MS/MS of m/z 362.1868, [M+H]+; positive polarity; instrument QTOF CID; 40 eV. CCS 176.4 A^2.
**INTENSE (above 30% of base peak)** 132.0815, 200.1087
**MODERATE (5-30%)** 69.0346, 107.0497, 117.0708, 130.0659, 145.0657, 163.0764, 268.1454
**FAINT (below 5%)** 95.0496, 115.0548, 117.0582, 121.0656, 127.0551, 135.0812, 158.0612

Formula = C22H23N3O2
Name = 4-phenoxy-1-[3-(1H-pyrazol-1-yl)-1,2,3,4-tetrahydroquinolin-1-yl]butan-1-one
Smiles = O=C(CCCOc1ccccc1)N1CC(n2cccn2)Cc2ccccc21
